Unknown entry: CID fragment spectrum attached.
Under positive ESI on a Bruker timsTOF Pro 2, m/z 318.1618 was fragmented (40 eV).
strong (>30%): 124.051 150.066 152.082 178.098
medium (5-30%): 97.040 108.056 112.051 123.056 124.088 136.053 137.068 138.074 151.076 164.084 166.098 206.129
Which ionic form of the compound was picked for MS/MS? [M+H]+. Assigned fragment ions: 178.098 C9H12N3O+, 150.066 C7H8N3O+, 124.051 C5H6N3O+, 108.056 C5H6N3+, 97.040 C4H5N2O+. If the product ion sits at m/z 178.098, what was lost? C8H9FO. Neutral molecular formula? C17H20FN3O2. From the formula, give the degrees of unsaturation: 9. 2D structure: CCOc1nccnc1N1CCC(Oc2ccc(F)cc2)CC1.
